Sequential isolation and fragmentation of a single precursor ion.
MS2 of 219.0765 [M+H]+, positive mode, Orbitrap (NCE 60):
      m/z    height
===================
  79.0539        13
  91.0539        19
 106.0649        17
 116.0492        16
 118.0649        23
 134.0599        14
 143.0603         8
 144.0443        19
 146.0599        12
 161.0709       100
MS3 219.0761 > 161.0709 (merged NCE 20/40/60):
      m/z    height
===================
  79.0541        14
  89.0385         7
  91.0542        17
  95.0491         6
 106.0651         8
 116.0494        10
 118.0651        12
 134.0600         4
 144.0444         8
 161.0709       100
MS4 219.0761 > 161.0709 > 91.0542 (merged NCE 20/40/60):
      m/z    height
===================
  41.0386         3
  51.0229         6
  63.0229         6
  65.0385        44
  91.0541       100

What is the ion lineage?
C11H11N2O3+ -(C2H2O2)-> C9H9N2O+
Neutral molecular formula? C11H10N2O3. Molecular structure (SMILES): Cc1cccc2c(=O)n(CC(=O)O)cnc12.
